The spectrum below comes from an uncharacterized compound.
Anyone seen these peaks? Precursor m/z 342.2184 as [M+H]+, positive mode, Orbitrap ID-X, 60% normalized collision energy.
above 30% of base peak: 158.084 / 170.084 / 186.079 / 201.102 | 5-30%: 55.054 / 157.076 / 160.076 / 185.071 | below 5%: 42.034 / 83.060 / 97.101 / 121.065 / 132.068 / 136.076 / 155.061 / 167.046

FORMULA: C20H27N3O2
SMILES: COc1ccc(C(NC(=O)C2CCCCCC2)c2nccn2C)cc1
